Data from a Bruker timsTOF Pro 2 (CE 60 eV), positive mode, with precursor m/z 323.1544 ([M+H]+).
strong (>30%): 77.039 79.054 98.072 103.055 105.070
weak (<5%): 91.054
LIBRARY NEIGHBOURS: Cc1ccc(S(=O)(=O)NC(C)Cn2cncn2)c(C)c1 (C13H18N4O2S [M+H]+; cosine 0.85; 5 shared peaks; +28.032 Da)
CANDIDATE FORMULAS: C15H22N4O2S (+2.4 ppm), C14H26O6S (+6.6 ppm), C17H20F2N2O2 (-6.7 ppm), C13H21F3N4S (+10.0 ppm); 39 CHNOPSFCl formulas within 10 ppm
FORMULA: C15H22N4O2S
PRECURSOR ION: C15H23N4O2S+
GROUPS: sulfonamide, benzene ring
SMILES: Cc1nc(C)n(C(C)CNS(=O)(=O)c2ccc(C)c(C)c2)n1
